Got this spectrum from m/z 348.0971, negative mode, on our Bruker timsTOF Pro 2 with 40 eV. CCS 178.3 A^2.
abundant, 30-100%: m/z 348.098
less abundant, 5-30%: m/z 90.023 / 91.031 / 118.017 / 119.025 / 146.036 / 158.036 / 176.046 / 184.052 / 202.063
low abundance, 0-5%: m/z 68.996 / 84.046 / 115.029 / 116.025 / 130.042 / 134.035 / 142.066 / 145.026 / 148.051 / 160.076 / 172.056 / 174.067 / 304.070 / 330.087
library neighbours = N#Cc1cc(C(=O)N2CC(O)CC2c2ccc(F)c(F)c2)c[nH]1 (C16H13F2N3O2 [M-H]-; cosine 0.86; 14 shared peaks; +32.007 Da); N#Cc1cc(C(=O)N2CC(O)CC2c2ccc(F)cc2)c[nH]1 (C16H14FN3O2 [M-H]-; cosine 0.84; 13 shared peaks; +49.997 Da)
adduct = [M-H]-
candidate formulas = C11H22ClF2N3O3S (+1.5 ppm), C17H14F3N3O2 (+1.6 ppm), C19H21ClFNS (-6.7 ppm), C11H19ClF3N3O4 (+7.9 ppm), C16H22Cl2FNO2 (+9.2 ppm); 89 CHNOPSFCl formulas within 10 ppm
formula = C17H14F3N3O2
precursor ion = C17H13F3N3O2-
fragments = 202.063 C10H8N3O2-, 184.052 C10H6N3O-, 176.046 C8H6N3O2-, 158.036 C8H4N3O-, 146.036 C7H4N3O-, 119.025 C6H3N2O-, 118.017 C6H2N2O-, 91.031 C5H3N2-
smiles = N#Cc1cc(C(=O)N2CC(O)CC2c2ccccc2C(F)(F)F)c[nH]1
